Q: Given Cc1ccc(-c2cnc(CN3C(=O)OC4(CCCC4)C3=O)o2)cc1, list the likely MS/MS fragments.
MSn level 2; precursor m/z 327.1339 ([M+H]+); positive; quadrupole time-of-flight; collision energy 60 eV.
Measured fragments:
67.055	2
91.055	38
95.050	4
115.055	54
117.070	100
119.050	22
CCS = 183.7
